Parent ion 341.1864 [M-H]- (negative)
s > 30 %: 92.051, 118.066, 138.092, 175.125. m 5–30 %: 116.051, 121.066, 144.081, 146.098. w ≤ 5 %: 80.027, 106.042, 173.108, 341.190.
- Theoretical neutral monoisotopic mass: 342.1943
- Which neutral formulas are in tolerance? C15H26F4N2O2 (+1.9 ppm), C20H26N2O3 (-1.9 ppm), C16H22N8O (+5.9 ppm), C14H32FN2O2PS (+8.9 ppm); 39 CHNOPSFCl formulas within 10 ppm
- What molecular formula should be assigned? C20H26N2O3
- For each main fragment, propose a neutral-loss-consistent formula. 175.125 C11H15N2-, 146.098 C10H12N-, 138.092 C8H12NO-, 118.066 C8H8N-, 92.051 C6H6N-
- Substructures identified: carboxylic acid; amide; aniline nitrogen; benzene ring; piperidine
- Structural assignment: O=C(O)c1cccc(NC2CCN(C(=O)C(C3CC3)C3CC3)CC2)c1
- MS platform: Bruker timsTOF Pro 2
- CE: 40 eV
- Collision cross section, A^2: 202.5
